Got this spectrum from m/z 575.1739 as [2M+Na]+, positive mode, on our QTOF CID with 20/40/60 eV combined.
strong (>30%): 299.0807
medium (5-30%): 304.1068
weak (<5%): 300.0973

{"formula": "C14H13FN2O3", "fragments": "299.0807 C14H13FN2NaO3+"}
